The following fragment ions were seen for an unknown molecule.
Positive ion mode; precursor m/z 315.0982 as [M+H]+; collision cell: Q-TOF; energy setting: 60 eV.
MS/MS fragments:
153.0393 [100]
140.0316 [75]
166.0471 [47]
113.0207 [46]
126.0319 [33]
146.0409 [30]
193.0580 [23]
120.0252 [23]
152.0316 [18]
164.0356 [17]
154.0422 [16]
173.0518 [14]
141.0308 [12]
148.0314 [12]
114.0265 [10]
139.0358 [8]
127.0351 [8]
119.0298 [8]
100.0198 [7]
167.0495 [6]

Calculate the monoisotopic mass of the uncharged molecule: 314.0901
Q: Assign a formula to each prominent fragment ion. 193.0580 C10H7F2N2+; 113.0207 C6H3F2+
Fragment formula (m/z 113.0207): C6H3F2+
Provide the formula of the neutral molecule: C14H16F2N2O2S
Propose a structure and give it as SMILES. CC(C)CS(=O)(=O)Cc1ccn(-c2ccc(F)cc2F)n1
